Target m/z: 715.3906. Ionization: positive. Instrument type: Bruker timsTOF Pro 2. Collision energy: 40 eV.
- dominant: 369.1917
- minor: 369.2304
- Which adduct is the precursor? [2M+Na]+
- what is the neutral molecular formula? C18H26N4O3
